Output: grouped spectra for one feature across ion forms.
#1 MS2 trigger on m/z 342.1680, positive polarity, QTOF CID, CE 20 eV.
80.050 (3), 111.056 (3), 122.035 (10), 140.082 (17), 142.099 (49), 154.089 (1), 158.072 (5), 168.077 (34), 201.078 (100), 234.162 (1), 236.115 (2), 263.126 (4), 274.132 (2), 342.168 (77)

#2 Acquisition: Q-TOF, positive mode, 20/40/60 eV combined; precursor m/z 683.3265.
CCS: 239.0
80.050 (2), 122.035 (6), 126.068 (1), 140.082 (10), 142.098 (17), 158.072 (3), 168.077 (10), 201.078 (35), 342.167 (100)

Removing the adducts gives 341.1607 from 342.1680 as [M+H]+; 341.1596 from 683.3265 as [2M+H]+.
FORMULA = C16H19N7O2
FRAGMENTS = from the [M+H]+ precursor, 201.078 C10H9N4O+; 168.077 C7H10N3O2+; 142.099 C6H12N3O+; 140.082 C6H10N3O+; 122.035 C5H4N3O+
SMILES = O=C(Nc1ccn(Cc2ccncc2)n1)N1CCN2C(=O)NCC2C1
NAME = 3-oxo-N-{1-[(pyridin-4-yl)methyl]-1H-pyrazol-3-yl}-octahydroimidazo[1,5-a]pyrazine-7-carboxamide
